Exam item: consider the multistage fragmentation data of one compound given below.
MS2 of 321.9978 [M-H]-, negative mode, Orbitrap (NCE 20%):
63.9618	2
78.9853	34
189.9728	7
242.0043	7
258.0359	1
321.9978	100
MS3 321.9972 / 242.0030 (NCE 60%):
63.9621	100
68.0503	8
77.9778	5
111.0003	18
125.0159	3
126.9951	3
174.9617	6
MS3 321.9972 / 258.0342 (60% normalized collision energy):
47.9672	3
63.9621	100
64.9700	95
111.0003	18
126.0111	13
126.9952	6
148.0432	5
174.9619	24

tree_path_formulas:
C11H13ClNO4S2-, minus CH4O2S gives C10H9ClNO2S-
C11H13ClNO4S2-, minus O2S gives C11H13ClNO2S-
Formula: C11H14ClNO4S2
Smiles: CC1(NS(=O)(=O)c2ccc(Cl)cc2)CCS(=O)(=O)C1
